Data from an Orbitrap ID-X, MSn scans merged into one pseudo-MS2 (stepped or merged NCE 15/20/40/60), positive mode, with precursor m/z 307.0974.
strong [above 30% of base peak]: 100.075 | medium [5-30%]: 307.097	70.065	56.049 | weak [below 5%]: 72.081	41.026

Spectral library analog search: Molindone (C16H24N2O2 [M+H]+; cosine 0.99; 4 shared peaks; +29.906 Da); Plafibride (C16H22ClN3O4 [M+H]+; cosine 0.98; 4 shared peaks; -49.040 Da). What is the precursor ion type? [M+H]+. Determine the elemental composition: C12H14N6O2S. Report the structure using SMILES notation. n1c(-c2cc(C)on2)sc2nnc(CN3CCOCC3)n12.
